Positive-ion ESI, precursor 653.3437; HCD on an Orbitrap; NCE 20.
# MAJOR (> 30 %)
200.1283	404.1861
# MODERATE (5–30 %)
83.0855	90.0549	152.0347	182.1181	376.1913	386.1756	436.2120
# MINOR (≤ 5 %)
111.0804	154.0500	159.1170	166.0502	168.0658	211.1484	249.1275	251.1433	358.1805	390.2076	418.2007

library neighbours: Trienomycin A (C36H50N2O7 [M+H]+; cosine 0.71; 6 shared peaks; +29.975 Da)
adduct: [M+H]+
neutral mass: 652.3360
formula: C36H48N2O9
fragments: 436.2120 C26H30NO5+; 404.1861 C25H26NO4+; 386.1756 C25H24NO3+; 376.1913 C24H26NO3+; 200.1283 C10H18NO3+; 182.1181 C10H16NO2+; 90.0549 C3H8NO2+; 83.0855 C6H11+
class: Organic acids and derivatives > Carboxylic acids and derivatives
smiles: COC1C=CC=CC=CCC(OC(=O)C(C)NC(=O)C2CCCCC2)C(C)C(O)C(C)=CCCC2=C(O)C(=O)C=C(NC(=O)C1)C2=O
name: Hydroxymycotrienin A
